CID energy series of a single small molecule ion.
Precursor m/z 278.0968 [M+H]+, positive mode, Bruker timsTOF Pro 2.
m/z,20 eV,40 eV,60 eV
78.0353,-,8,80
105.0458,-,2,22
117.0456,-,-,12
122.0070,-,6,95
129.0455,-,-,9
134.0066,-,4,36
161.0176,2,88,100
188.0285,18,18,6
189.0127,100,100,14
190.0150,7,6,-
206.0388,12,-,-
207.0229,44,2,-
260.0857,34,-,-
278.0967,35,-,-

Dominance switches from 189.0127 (C9H5N2OS+) to 161.0176 (C8H5N2S+) across the collision energy range.
1. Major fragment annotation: 260.0857 C13H14N3OS+; 206.0388 C9H8N3OS+; 189.0127 C9H5N2OS+; 188.0285 C9H6N3S+; 161.0176 C8H5N2S+; 78.0353 C5H4N+
2. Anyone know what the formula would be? C13H15N3O2S
3. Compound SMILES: CCC(CO)NC(=O)c1csc(-c2ccccn2)n1
